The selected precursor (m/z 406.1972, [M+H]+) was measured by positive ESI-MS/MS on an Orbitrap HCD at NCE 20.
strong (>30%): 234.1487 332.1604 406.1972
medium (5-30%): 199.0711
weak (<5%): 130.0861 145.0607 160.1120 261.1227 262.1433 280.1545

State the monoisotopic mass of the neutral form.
405.1900
Which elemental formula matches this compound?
C20H27N3O6
What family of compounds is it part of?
Organic acids and derivatives > Carboxylic acids and derivatives > Amino acids, peptides, and analogues
What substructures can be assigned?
carboxylic acid, ester, amide, imide, secondary amine, urea, benzene ring
Name:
imidapril
Please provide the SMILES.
N1(C)CC(C(=O)O)N(C(=O)C(C)NC(CCc2ccccc2)C(=O)OCC)C1=O
